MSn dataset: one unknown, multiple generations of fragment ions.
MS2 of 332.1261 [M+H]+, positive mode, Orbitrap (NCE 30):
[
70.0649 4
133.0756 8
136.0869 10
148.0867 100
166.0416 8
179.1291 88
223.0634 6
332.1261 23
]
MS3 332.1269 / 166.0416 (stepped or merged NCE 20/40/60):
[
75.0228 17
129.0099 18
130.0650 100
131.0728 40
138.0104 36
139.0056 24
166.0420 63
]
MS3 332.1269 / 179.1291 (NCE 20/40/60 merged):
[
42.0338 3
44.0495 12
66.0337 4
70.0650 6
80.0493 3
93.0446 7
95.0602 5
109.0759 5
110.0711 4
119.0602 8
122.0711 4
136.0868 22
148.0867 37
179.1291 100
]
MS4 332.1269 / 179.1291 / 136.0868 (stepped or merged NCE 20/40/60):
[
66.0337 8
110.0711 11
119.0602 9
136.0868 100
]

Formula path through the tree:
C16H19ClN5O+, minus C7H4ClNO gives C9H15N4+, minus C2H5N gives C7H10N3+
Q: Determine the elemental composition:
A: C16H18ClN5O
Q: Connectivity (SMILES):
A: Cc1ccc(N2CC(N(C)C(=O)Nc3ccccc3Cl)C2)nn1
